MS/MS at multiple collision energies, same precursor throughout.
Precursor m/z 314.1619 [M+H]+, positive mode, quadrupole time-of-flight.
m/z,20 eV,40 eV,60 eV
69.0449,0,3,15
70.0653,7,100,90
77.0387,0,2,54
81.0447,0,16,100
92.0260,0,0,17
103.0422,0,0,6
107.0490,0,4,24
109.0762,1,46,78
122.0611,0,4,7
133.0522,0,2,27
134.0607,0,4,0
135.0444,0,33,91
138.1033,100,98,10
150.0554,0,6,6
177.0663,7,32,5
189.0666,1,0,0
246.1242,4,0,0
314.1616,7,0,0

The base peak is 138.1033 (C7H12N3+) when the collision energy is low and 81.0447 (C4H5N2+) when it is high.
- Give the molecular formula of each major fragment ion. 177.0663 C9H9N2O2+, 138.1033 C7H12N3+, 109.0762 C6H9N2+, 107.0490 C7H7O+, 81.0447 C4H5N2+, 77.0387 C6H5+, 70.0653 C4H8N+, 69.0449 C3H5N2+
- What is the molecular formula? C16H19N5O2
- Structure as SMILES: COc1ccc(-c2nnc(CNC(C)Cn3cccn3)o2)cc1
- Which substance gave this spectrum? {[5-(4-methoxyphenyl)-1,3,4-oxadiazol-2-yl]methyl}[1-(1H-pyrazol-1-yl)propan-2-yl]amine
